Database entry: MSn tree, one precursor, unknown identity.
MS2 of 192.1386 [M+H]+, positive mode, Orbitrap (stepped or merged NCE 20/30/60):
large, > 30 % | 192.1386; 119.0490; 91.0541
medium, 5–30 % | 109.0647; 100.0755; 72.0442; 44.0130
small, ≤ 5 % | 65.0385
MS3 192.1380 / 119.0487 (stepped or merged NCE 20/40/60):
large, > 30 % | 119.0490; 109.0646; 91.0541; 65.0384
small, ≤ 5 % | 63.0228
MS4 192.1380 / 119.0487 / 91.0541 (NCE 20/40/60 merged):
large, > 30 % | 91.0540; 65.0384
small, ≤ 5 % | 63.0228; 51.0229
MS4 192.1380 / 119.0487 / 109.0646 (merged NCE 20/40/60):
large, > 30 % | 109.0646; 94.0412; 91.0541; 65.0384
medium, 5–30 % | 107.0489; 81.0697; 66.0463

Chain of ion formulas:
C12H18NO+, minus C4H11N gives C8H7O+, minus CO gives C7H7+
{"formula": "C12H17NO", "class": "Benzenoids > Benzene and substituted derivatives > Toluenes", "smiles": "c1ccc(C(=O)N(CC)CC)cc1C", "name": "Diethyltoluamide"}
